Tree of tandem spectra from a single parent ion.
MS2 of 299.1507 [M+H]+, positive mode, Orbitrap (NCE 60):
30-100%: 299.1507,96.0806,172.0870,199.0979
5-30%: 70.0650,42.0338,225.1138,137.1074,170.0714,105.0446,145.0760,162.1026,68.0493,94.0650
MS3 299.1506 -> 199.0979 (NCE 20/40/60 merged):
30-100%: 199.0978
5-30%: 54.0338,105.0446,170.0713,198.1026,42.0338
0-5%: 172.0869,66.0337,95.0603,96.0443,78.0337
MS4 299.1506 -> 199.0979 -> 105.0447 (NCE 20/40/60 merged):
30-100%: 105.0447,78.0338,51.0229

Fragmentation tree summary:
C16H19N4O2+ -(C5H8O2)-> C11H11N4+ -(C5H6N2)-> C6H5N2+
formula: C16H18N4O2
smiles: Cc1cc(N2CC3COCC(C2)O3)nc(-c2cccnc2)n1
